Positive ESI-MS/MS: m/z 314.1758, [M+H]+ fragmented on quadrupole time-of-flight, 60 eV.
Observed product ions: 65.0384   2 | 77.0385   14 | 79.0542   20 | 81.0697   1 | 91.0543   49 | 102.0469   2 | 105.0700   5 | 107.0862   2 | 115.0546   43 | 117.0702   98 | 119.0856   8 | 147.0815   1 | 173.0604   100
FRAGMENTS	173.0604 C11H9O2+, 117.0702 C9H9+, 91.0543 C7H7+
FORMULA	C19H23NO3
RDBE	9
GROUPS	amide, benzene ring, furan
SMILES	Cc1cc2cc(C(=O)NCC34CCCC(C3)OC4)oc2cc1C
